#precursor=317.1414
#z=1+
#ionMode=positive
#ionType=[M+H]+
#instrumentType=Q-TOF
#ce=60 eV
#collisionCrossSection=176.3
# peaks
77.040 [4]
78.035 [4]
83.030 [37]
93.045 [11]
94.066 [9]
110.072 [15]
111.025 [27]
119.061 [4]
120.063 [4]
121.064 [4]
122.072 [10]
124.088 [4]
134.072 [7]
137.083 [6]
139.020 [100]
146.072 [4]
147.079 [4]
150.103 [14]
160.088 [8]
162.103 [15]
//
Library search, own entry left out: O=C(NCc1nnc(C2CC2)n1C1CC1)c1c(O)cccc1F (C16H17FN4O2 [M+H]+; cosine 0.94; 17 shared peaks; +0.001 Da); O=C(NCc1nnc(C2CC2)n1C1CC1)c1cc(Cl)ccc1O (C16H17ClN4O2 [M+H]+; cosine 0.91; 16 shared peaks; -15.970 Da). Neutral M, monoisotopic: 316.1336. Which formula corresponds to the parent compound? C16H17FN4O2. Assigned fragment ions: 139.020 C7H4FO2+; 111.025 C6H4FO+; 83.030 C5H4F+. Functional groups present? amide, phenol, benzene ring, aryl fluoride. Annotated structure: O=C(NCc1nnc(C2CC2)n1C1CC1)c1ccc(F)cc1O.
